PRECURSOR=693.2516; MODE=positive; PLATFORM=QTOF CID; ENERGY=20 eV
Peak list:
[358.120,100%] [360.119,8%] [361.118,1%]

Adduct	[2M+Na]+
Formula	C16H21N3O3S
Precursor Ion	C32H42N6NaO6S2+
